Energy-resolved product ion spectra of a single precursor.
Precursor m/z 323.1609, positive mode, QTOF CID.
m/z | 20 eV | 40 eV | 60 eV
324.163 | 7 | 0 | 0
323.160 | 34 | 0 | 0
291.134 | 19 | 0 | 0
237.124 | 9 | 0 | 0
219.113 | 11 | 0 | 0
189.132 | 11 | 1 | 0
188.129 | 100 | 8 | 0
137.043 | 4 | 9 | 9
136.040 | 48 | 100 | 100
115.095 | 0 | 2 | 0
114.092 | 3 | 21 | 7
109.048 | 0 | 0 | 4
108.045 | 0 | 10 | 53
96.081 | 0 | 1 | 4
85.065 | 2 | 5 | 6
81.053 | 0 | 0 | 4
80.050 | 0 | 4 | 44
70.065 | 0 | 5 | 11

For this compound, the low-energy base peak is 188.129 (C9H18NO3+) and the high-energy base peak is 136.040 (C7H6NO2+).
{"adduct": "[M+H]+", "formula": "C16H22N2O5", "smiles": "COC(=O)CCN(CC1CCCO1)C(=O)c1ccc(C)[nH]c1=O"}
